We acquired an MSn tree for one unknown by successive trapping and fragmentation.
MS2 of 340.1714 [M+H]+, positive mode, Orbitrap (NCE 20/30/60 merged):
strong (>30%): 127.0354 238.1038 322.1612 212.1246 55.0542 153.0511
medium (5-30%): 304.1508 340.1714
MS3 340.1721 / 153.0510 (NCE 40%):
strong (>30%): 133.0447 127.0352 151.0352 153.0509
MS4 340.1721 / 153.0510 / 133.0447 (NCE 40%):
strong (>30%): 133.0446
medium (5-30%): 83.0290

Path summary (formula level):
C18H24F2NO3+, minus C9H17NO3 gives C9H7F2+, minus FH gives C9H6F+
- Neutral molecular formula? C18H23F2NO3
- In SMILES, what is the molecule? O=C(C(O)C1(O)CCC1)N1CCC(Cc2cc(F)ccc2F)CC1
- Name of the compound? 1-{4-[(2,5-difluorophenyl)methyl]piperidin-1-yl}-2-hydroxy-2-(1-hydroxycyclobutyl)ethan-1-one
